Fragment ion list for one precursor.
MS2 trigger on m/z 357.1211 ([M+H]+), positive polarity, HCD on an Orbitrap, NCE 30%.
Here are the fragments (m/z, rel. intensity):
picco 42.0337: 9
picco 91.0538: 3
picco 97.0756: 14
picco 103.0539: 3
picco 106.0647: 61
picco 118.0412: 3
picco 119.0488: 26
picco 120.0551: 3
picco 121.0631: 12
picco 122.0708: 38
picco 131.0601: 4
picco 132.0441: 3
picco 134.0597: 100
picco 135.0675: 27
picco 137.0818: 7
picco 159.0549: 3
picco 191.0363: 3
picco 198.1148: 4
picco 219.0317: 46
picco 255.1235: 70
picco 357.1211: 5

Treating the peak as [M+H]+ leaves a neutral of 357.1211 - 1.0073 = 356.1138 Da.
Taking C17H17ClN6O from the 51 candidates at 5 ppm (-4.0 ppm error, RDBE 12).
Fragments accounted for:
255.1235 C14H15N4O+, loss of C3H3ClN2
219.0317 C11H8ClN2O+, loss of C6H10N4
137.0818 C6H9N4+, loss of C11H9ClN2O
134.0597 C8H8NO+, loss of C9H10ClN5
122.0708 C6H8N3+, loss of C11H10ClN3O
121.0631 C6H7N3+, loss of C11H11ClN3O
119.0488 C8H7O+, loss of C9H11ClN6
106.0647 C7H8N+, loss of C10H10ClN5O
97.0756 C5H9N2+, loss of C12H9ClN4O
Bond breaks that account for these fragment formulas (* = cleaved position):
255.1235 *Cc1ccc(C(=O)NN=Cc2cn(C)nc2C)cc1
219.0317 *C(=O)c1ccc(Cn2cc(Cl)cn2)cc1
137.0818 *NN=Cc1cn(C)nc1C
134.0597 *Cc1ccc(C(=O)N*)cc1
Conclusion: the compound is Cc1nn(C)cc1C=NNC(=O)c1ccc(Cn2cc(Cl)cn2)cc1, formula C17H17ClN6O.
